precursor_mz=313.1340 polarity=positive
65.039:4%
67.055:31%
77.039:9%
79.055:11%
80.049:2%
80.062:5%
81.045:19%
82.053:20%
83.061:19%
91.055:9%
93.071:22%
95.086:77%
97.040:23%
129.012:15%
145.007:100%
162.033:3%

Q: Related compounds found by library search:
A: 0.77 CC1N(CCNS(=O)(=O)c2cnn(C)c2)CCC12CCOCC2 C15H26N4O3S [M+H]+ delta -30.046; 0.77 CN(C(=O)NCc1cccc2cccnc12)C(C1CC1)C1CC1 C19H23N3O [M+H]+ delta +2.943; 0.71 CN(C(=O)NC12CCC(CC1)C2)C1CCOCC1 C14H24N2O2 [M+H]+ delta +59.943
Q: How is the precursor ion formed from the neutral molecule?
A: [M+H-H2O]+
Q: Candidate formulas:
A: C8H17F3N8O3 (-0.9 ppm), C13H22N4O4S (+3.4 ppm), C14H15FN8O (+6.1 ppm), C13H25ClF2N2OS (+8.7 ppm); 58 CHNOPSFCl formulas within 10 ppm
Q: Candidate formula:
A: C13H22N4O4S
Q: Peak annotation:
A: 145.007 C4H5N2O2S+; 97.040 C4H5N2O+; 95.086 C7H11+; 93.071 C7H9+; 67.055 C5H7+
Q: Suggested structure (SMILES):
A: c1c(S(=O)(=O)NCC(=O)NCC2(O)CCCCC2)cnn1C
Q: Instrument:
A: Bruker timsTOF Pro 2
Q: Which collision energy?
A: 60 eV
Q: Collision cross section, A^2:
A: 177.7
